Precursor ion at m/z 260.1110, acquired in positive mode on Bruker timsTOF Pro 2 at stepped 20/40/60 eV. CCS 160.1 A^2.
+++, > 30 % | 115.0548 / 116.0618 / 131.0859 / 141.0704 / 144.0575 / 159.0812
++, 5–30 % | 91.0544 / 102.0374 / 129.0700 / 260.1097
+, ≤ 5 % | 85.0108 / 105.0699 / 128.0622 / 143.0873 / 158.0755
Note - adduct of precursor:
[M+H-H2O]+
Neutral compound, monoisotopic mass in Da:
277.1136
Parent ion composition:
C15H18NOS+
Which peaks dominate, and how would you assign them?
159.0812 C11H11O+; 144.0575 C10H8O+; 141.0704 C11H9+; 131.0859 C10H11+; 115.0548 C9H7+
Can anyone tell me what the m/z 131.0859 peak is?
C10H11+
Neutral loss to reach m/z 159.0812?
C4H7NS
Identify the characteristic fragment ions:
91.0544 = benzyl/tropylium
Proposed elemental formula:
C15H19NO2S
What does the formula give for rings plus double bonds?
7
Substructures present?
amide; benzene ring
Which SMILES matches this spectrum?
Cc1ccccc1C1CC1C(=O)NC1CCS(=O)C1
